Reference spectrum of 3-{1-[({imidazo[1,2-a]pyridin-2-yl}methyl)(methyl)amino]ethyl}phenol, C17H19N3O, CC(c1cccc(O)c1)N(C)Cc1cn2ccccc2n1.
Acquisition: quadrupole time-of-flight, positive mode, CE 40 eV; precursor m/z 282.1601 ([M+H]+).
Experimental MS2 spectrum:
30-100% | 131.0608
5-30% | 121.0650, 105.0450, 103.0546, 93.0702, 91.0547, 77.0390
